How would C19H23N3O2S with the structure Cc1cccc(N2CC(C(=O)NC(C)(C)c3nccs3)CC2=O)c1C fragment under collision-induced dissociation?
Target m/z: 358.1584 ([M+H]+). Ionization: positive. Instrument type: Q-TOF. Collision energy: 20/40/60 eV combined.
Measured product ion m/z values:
-----
86.0066 (int. 3) C3H4NS+
98.0064 (int. 4)
105.0703 (int. 2) C8H9+
126.0378 (int. 100) C6H8NS+
134.0970 (int. 24) C9H12N+
233.1291 (int. 19) C13H17N2O2+
358.1591 (int. 25) C19H24N3O2S+
-----
Collision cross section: 178.4
